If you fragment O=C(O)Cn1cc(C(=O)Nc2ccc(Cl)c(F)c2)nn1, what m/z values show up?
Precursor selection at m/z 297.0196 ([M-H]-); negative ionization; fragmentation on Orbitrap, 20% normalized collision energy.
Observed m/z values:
INTENSE [> 30 %] at m/z 168.001 198.012 225.023.
MODERATE [5–30 %] at m/z 41.998 162.036 182.017 194.001 195.996 205.017 207.997.
FAINT [≤ 5 %] at m/z 41.003 144.002 178.006 210.000.
